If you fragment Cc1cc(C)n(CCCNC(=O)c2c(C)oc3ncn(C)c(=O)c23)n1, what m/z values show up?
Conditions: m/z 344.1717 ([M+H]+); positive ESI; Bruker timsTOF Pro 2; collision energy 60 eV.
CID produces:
80.0132 3
109.0768 13 C6H9N2+
121.0405 3 C6H5N2O+
122.0243 6
137.1081 12 C8H13N2+
149.0351 4 C7H5N2O2+
150.0195 18
190.0616 42 C9H8N3O2+
191.0457 100 C9H7N2O3+
